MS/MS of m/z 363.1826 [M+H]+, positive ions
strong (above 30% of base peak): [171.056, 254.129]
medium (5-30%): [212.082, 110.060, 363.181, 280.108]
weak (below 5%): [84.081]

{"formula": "C21H22N4O2", "smiles": "Cc1ccc(OC2CCN(C(=O)c3c[nH]nc3-c3ccccc3)CC2)nc1", "instrument": "Bruker timsTOF Pro 2", "collision_energy": "20 eV", "ccs": "182.5"}
